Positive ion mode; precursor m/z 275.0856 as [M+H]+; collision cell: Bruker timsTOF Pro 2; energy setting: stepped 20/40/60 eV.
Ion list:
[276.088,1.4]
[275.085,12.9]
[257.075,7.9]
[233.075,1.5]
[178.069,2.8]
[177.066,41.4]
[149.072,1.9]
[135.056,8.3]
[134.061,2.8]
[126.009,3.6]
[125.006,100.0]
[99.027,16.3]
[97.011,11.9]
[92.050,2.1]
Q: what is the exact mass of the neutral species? 274.0776
Which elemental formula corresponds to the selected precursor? C14H15N2O2S+
Fragment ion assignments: 177.066 C9H9N2O2+; 135.056 C7H7N2O+; 125.006 C6H5OS+; 99.027 C5H7S+; 97.011 C5H5S+
Which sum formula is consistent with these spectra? C14H14N2O2S
Structure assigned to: N-(3-acetamidophenyl)-3-methylthiophene-2-carboxamide
Please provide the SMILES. N(C(=O)c1sccc1C)c1cccc(NC(C)=O)c1
